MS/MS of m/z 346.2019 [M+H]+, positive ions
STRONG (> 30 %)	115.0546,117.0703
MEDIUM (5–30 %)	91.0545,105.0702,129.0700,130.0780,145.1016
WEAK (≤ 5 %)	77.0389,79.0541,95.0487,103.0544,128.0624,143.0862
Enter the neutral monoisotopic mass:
345.1940
Which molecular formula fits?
C20H27NO4
Diagnostic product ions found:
77.0389 = phenyl
Top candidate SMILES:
Cc1ccccc1C1(C(=O)NCC(C(=O)O)C2CCOCC2)CCC1
MS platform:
Bruker timsTOF Pro 2
CE:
60 eV
Collision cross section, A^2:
180.1
